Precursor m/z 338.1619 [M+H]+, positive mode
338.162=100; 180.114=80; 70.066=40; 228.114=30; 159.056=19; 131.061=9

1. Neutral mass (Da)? 337.1539
2. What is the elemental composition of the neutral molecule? C18H19N5O2
3. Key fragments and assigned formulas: 228.114 C13H14N3O+; 180.114 C9H14N3O+; 159.056 C9H7N2O+; 131.061 C8H7N2+; 70.066 C4H8N+
4. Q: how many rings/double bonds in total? 12
5. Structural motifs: amide, benzene ring, pyrrolidine, pyrazole
6. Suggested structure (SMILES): O=C(Cc1n[nH]c2ccccc12)N1CCCC1c1noc(C2CC2)n1
7. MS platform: Bruker timsTOF Pro 2
8. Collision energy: 20 eV
9. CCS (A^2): 182.9
